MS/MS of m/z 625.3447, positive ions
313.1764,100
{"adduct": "[2M+H]+", "formula": "C15H24N2O5", "instrument": "Bruker timsTOF Pro 2", "collision_energy": "20 eV", "ccs": "243.2"}
